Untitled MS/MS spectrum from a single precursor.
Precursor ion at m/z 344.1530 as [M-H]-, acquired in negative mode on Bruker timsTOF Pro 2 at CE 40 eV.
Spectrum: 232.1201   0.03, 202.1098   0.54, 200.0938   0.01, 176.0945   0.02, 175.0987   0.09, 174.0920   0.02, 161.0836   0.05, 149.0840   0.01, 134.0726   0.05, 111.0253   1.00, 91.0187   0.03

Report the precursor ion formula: C17H19FN5O2-. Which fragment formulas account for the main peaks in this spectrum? 202.1098 C10H12N5-; 175.0987 C9H11N4-; 161.0836 C8H9N4-; 111.0253 C6H4FO-; 91.0187 C6H3O-. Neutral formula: C17H20FN5O2. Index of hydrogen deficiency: 10. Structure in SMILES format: CC(C)c1cc(NCC(O)COc2cccc(F)c2)n2ncnc2n1.
